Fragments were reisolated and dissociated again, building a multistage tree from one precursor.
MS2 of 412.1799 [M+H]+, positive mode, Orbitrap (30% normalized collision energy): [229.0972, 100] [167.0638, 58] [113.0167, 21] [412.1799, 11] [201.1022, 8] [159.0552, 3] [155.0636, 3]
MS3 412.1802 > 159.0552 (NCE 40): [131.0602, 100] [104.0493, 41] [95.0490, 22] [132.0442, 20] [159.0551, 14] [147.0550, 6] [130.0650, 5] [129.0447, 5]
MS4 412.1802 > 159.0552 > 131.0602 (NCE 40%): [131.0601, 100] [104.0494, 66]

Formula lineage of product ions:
C21H26N5O2S+ -(C12H19N3OS)-> C9H7N2O+ -(CO)-> C8H7N2+
What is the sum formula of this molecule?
C21H25N5O2S
Annotated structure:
CCCOc1cn(-c2ccccc2)nc1C(=O)NC1CCN(c2nccs2)CC1
